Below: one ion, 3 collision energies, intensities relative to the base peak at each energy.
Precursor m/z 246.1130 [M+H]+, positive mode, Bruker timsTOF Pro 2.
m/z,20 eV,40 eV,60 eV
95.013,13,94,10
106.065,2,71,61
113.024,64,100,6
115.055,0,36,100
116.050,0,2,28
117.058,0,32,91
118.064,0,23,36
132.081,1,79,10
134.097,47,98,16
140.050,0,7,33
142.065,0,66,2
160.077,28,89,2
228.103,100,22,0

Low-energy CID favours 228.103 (C14H14NO2+), whereas high-energy CID favours 115.055 (C9H7+).
fragments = 228.103 C14H14NO2+; 160.077 C10H10NO+; 142.065 C10H8N+; 140.050 C10H6N+; 134.097 C9H12N+; 132.081 C9H10N+; 117.058 C8H7N+; 116.050 C8H6N+
formula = C14H15NO3
smiles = CC1CN(C(=O)C2(C(=O)O)CC2)c2ccccc21
